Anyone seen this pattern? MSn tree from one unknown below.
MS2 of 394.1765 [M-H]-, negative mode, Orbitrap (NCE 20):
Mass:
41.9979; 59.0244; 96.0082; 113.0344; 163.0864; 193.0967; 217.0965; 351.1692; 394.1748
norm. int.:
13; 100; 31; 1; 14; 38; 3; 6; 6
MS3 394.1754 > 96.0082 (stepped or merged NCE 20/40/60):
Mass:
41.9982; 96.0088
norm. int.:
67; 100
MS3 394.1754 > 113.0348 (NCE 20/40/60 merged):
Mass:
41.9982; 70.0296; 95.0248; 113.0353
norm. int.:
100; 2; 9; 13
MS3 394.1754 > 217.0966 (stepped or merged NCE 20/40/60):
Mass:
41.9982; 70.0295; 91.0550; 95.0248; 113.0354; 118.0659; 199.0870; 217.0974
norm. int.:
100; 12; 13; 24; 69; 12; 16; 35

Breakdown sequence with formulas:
C22H24N3O4- -(C18H22N2O2)-> C4H2NO2-
C22H24N3O4- -(C18H19NO2)-> C4H5N2O2-
C22H24N3O4- -(C10H11NO2)-> C12H13N2O2-
1. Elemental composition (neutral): C22H25N3O4
2. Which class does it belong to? Organoheterocyclic compounds / Azolidines
3. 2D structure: O=C(CC1NC(=O)N(CCc2ccccc2)C1=O)NC(CO)Cc1ccccc1
